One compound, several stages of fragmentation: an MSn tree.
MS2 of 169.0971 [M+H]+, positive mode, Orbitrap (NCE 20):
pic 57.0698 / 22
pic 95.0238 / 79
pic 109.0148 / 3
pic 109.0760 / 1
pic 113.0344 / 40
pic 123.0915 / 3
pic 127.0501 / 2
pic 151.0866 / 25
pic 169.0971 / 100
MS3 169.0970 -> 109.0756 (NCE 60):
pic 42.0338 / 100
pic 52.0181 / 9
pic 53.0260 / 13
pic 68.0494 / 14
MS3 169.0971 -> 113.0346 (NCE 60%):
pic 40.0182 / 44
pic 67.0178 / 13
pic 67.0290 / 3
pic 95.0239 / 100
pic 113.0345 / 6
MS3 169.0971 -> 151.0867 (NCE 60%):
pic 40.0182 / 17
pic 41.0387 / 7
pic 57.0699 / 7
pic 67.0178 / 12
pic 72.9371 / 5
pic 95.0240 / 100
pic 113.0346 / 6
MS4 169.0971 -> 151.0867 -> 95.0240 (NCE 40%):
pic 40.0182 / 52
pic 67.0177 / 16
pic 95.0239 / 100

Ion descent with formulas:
C8H13N2O2+ -(C2H4O2)-> C6H9N2+
C8H13N2O2+ -(C4H8)-> C4H5N2O2+
C8H13N2O2+ -(H2O)-> C8H11N2O+ -(C4H8)-> C4H3N2O+
formula	C8H12N2O2
smiles	CCC(C)n1ccc(C(=O)O)n1
